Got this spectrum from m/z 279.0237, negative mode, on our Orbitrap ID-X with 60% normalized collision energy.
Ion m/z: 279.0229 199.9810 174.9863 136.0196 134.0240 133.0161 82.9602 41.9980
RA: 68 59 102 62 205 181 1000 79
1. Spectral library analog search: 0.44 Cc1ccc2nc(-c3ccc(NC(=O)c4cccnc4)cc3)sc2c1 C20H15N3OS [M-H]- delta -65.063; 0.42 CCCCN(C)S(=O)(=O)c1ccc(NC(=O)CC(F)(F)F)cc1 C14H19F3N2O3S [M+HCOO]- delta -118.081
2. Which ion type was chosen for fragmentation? [M-H]-
3. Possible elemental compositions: C15H8N2O2S (+1.2 ppm), C8H8N8S2 (-1.3 ppm), C7H9F5N2O2S (+1.7 ppm), C12H9FN2O3S (-2.9 ppm), C13H13O3PS (-4.7 ppm); 28 CHNOPSFCl formulas within 5 ppm
4. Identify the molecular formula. C12H9FN2O3S
5. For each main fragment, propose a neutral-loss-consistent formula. 82.9602 FO2S-, 41.9980 CNO-
6. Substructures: amide; benzene ring; pyridine
7. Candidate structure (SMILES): c1cnccc1C(=O)Nc1ccc(S(=O)(=O)F)cc1
